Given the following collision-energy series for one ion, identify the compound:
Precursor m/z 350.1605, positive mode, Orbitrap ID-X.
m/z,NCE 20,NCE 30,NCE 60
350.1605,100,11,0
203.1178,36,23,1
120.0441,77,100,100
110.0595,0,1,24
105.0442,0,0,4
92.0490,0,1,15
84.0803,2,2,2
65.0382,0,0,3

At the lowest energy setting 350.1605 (C19H20N5O2+) is the base peak; at the highest, 120.0441 (C7H6NO+) is.
What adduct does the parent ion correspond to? [M+H]+. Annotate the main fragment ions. 203.1178 C12H15N2O+; 120.0441 C7H6NO+; 110.0595 C6H8NO+; 92.0490 C6H6N+. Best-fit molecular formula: C19H19N5O2. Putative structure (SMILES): Cc1ccc(C(=O)N2CCCCC2c2nc(-c3cccnc3)no2)cn1.
